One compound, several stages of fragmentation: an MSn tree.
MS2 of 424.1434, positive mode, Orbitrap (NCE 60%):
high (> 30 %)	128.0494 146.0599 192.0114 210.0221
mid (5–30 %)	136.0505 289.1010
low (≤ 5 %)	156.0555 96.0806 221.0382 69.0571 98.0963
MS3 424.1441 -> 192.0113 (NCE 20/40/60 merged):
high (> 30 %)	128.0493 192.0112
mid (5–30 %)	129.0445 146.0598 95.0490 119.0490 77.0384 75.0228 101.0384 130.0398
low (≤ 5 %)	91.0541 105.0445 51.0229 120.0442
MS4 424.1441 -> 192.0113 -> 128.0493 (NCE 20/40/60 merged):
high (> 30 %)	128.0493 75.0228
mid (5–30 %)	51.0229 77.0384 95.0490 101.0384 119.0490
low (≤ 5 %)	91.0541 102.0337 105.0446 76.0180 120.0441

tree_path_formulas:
C21H22N5O3S+ -(C12H16N4O)-> C9H6NO2S+ -(O2S)-> C9H6N+
Question: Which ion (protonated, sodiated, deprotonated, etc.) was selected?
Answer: [M+H]+
Question: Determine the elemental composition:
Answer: C21H21N5O3S
Question: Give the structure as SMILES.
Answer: O=S(=O)(c1cccc2cccnc12)N1CCC(COc2ccc3nccn3n2)CC1
